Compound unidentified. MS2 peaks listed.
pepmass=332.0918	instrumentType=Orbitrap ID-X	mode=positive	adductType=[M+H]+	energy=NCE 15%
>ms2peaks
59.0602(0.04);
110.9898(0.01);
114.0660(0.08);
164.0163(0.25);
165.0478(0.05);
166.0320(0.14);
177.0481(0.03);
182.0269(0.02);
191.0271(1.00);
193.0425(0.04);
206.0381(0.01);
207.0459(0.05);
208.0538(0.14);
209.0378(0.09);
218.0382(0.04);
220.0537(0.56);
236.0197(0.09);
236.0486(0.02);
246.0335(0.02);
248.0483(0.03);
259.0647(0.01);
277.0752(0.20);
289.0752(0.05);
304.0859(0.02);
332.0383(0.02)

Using [M+H]+, the arithmetic 332.0918 - 1.0073 gives 331.0845 Da for M.
39 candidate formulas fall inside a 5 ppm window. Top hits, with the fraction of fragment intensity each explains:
C10H17ClF3N5S 0.0 ppm, 90%
C13H13N7O2S -1.9 ppm, 97%
C12H17N3O6S +2.2 ppm, 85%
C7H19Cl2N9S -4.8 ppm, 86%
Peak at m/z 114.0660: consistent with C4H8N3O+ from C13H13N7O2S, impossible for C10H17ClF3N5S.
C13H13N7O2S was retained as the molecular formula: -1.9 ppm, RDBE 11, best fragment agreement.
Peak-by-peak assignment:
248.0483 C11H10N3O2S+, loss of C2H4N4
220.0537 C10H10N3OS+, loss of C3H4N4O
218.0382 C10H8N3OS+, loss of C3H6N4O
208.0538 C9H10N3OS+, loss of C4H4N4O
166.0320 C8H8NOS+, loss of C5H6N6O
164.0163 C8H6NOS+, loss of C5H8N6O
114.0660 C4H8N3O+, loss of C9H6N4OS
Fragmentation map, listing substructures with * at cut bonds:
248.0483 *c1noc(CNC(=O)c2c(*)sc3c2CCC3)n1
166.0320 *NC(=O)c1c(*)sc2c1CCC2
164.0163 *NC(=O)c1c(*)sc2c1CCC2
114.0660 *NCc1nc(C)no1
Conclusion: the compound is Cc1noc(CNC(=O)c2c(-n3cnnn3)sc3c2CCC3)n1, formula C13H13N7O2S.
